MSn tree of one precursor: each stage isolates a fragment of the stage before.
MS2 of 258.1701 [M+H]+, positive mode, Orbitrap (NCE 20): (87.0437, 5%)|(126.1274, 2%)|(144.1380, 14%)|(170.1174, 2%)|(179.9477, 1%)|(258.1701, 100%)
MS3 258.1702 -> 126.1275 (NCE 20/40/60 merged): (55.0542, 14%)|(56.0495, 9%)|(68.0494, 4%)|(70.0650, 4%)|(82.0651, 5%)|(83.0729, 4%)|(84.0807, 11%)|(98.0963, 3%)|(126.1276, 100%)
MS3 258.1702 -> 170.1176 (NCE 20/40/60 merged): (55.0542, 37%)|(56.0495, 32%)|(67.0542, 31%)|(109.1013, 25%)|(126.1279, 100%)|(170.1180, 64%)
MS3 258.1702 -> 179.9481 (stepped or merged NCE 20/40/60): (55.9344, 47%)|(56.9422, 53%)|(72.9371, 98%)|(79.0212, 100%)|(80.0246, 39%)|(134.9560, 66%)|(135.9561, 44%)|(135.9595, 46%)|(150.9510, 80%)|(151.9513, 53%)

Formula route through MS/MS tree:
C13H24NO4+ -(C5H8O4)-> C8H16N+
C13H24NO4+ -(C4H8O2)-> C9H16NO2+
1. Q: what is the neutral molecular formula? C13H23NO4
2. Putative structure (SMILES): CCC1(CO)CCN(C(=O)C2COCCO2)CC1
